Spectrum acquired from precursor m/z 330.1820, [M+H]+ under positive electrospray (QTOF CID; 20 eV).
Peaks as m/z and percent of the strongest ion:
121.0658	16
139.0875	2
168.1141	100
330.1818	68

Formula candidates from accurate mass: C18H23N3O3 (+2.4 ppm), C12H25F2N3O5 (-4.6 ppm), C18H23F4N (-5.9 ppm), C13H29FNO5P (-6.1 ppm), C11H28FN5OS2 (+8.5 ppm); 36 CHNOPSFCl formulas within 10 ppm. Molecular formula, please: C18H23N3O3. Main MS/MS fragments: 168.1141 C8H14N3O+; 121.0658 C8H9O+. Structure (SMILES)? COc1ccc(CCC(=O)N2CCCC(c3nc(C)no3)C2)cc1.
